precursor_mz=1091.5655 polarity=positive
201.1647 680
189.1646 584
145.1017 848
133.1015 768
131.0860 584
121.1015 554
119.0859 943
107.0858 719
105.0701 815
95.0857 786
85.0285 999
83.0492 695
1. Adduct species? [M+H]+
2. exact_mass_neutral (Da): 1090.5560
3. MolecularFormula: C53H86O23
4. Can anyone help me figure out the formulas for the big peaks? 85.0285 C4H5O2+
5. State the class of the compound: Lipids and lipid-like molecules / Prenol lipids
6. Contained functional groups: ester; alcohol; glycoside
7. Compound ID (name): Polygalasaponin F
8. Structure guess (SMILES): CC1OC(OC2C(OC(=O)C34CCC(C)(C)CC3C3=CCC5C6(C)CC(O)C(OC7OC(CO)C(O)C(O)C7O)C(C)(CO)C6CCC5(C)C3(C)CC4)OC(CO)C(O)C2O)C(O)C(O)C1OC1OCC(O)C(O)C1O
9. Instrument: Orbitrap ID-X
10. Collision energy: NCE 60%
